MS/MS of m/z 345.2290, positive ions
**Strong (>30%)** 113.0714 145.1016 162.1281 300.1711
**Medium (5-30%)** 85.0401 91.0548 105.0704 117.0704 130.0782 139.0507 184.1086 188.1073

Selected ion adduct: [M+H]+
Formulas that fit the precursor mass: C19H28N4O2 (+1.4 ppm), C9H26F2N10O2 (+2.6 ppm), C16H32ClF3N2 (+3.2 ppm); 24 CHNOPSFCl formulas within 10 ppm
Which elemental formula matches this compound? C19H28N4O2
Degrees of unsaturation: 8
Connectivity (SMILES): CCNC(=O)N1CCC(NC(=O)N2Cc3ccccc3C(C)(C)C2)C1
Instrument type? Bruker timsTOF Pro 2
Collision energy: 40 eV
CCS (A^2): 188.5
